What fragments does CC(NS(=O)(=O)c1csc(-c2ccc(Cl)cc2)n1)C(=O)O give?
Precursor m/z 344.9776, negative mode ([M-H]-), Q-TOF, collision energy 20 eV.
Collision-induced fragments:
```text
193.9840/100 (C9H5ClNS-)
257.9458/22 (C9H5ClNO2S2-)
272.9569/78 (C9H6ClN2O2S2-)
344.9790/76 (C12H10ClN2O4S2-)
```
CCS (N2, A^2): 175.0
